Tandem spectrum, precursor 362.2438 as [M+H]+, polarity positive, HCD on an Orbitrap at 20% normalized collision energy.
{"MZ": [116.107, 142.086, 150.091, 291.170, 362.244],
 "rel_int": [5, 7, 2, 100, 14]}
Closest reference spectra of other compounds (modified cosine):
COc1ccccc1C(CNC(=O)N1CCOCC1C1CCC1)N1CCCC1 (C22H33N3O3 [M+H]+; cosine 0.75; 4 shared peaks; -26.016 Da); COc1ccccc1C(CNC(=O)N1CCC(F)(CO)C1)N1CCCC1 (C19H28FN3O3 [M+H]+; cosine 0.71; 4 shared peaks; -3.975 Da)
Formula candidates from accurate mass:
C20H31N3O3 (-0.1 ppm), C13H31N9OS (-1.9 ppm), C14H32N7O2P (+2.8 ppm); 11 CHNOPSFCl formulas within 5 ppm
Write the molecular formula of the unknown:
C20H31N3O3
What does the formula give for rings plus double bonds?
7
Propose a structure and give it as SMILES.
COc1ccc(C(CNC(=O)N2CCOC(C)(C)C2)N2CCCC2)cc1
